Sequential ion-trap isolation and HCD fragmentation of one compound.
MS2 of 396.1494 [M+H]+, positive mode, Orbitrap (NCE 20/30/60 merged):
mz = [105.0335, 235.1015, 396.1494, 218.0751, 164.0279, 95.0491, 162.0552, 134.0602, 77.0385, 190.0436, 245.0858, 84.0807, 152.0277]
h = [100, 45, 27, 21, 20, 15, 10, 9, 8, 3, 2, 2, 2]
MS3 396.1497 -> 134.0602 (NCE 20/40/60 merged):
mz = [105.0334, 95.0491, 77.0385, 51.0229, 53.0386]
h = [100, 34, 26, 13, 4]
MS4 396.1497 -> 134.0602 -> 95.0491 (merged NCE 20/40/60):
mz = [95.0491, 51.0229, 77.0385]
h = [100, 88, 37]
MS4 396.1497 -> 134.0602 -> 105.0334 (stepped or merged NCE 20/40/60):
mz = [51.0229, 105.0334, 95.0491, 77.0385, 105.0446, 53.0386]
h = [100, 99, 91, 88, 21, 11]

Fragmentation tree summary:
C20H22N5O2S+ -(C12H14N4OS)-> C8H8NO+ -(C2HN)-> C6H7O+
C20H22N5O2S+ -(C12H14N4OS)-> C8H8NO+ -(CH3N)-> C7H5O+
1. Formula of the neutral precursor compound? C20H21N5O2S
2. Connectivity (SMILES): O=C(CNC(=O)c1ccccc1)NC1CCN(c2nc3cccnc3s2)CC1
